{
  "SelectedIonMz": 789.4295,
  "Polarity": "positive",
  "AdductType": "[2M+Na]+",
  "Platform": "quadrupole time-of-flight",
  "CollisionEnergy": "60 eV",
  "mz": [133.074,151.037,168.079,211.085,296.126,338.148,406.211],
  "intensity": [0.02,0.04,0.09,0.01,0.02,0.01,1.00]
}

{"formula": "C22H29N3O3", "fragments": "168.079 C10H11NNa+", "groups": "amide; benzene ring", "smiles": "CCCc1ccc(C(=O)NC2(c3nc(C4CCCC4)no3)CCOCC2)cc1"}
